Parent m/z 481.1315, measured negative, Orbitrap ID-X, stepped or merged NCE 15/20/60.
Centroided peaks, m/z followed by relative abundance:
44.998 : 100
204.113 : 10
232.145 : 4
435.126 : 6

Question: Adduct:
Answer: [M+HCOO]-
Question: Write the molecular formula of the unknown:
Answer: C20H25ClN4O3S
Question: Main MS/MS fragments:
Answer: 435.126 C20H24ClN4O3S-; 232.145 C13H18N3O-; 204.113 C11H14N3O-
Question: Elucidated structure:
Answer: CCn1c(CNC(=O)C2CCC2)nc2c1CN(S(=O)(=O)c1ccc(Cl)cc1)CC2
